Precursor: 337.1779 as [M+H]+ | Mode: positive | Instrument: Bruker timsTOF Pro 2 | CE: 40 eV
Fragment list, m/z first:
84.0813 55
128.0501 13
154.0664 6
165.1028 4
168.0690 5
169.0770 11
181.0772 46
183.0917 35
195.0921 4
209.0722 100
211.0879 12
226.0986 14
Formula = C18H20N6O
Smiles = Cc1c(C(=O)N2CCCC2CN)nnn1-c1cccc2ncccc12
